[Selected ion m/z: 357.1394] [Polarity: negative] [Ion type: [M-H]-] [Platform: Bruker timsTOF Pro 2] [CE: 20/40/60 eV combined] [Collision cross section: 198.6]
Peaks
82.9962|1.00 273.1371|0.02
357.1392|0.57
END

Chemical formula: C18H22N4O2S. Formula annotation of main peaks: 82.9962 C4H3S-. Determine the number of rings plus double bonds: 10. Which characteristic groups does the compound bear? amide, pyridine, piperidine, thiophene. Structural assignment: CN(C)C(=O)c1ccc(N2CCC(NC(=O)c3cccs3)CC2)nc1. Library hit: N,N-dimethyl-6-[4-(thiophene-2-amido)piperidin-1-yl]pyridine-3-carboxamide.
